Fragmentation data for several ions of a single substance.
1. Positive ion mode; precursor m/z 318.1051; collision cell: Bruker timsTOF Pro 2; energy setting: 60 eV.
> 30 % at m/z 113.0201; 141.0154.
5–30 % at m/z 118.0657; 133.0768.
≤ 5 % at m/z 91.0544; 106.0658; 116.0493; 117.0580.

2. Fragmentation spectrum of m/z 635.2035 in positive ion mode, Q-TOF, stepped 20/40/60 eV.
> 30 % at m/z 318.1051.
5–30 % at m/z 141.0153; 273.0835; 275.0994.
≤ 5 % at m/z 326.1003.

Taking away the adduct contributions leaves 317.0978 from 318.1051 as [M+H]+; 317.0981 from 635.2035 as [2M+H]+.
{"formula": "C16H13F2N3O2", "fragments": "from the [M+H]+ precursor, 141.0154 C7H3F2O+, 118.0657 C8H8N+, 116.0493 C8H6N+, 113.0201 C6H3F2+, 91.0544 C7H7+", "name": "5-(3,4-difluorobenzamido)-2,3-dihydro-1H-indole-1-carboxamide", "smiles": "NC(=O)N1CCc2cc(NC(=O)c3ccc(F)c(F)c3)ccc21"}
